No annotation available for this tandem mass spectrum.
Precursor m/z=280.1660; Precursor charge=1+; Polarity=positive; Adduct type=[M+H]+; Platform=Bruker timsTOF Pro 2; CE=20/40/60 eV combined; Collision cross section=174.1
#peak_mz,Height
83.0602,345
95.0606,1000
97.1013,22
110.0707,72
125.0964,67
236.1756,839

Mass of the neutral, [M+H]+ basis: 280.1660 - 1.0073 = 279.1587 Da
A 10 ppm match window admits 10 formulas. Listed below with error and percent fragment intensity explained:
C14H21N3O3 +1.5 ppm, 100%
C12H23F2N3S +2.3 ppm, 64%
C12H26NO4P -4.4 ppm, 85%
C8H22N7O2P +5.2 ppm, 100%
C12H18FN7 -7.3 ppm, 64%
Equal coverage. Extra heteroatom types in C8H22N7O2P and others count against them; C14H21N3O3 stands (+1.5 ppm, RDBE 6).
Interpretation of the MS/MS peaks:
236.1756 C13H22N3O+, loss of carbon dioxide (CO2)
125.0964 C8H13O+, loss of C6H9N3O2
110.0707 C5H8N3+, loss of C9H14O3
95.0606 C5H7N2+, loss of C9H15NO3
83.0602 C4H7N2+, loss of C10H15NO3
Structural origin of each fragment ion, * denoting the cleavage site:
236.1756 *C(NC(=O)C1CC1C(C)(C)C)c1ccnn1C
125.0964 *C(=O)C1CC1C(C)(C)C
110.0707 *NC(*)c1ccnn1C
95.0606 *C(*)c1ccnn1C
Result: rac-2-{[(1R,2R)-2-tert-butylcyclopropyl]formamido}-2-(1-methyl-1H-pyrazol-5-yl)acetic acid | C14H21N3O3 | CC(C)(C)C1CC1C(=O)NC(C(=O)O)c1ccnn1C
No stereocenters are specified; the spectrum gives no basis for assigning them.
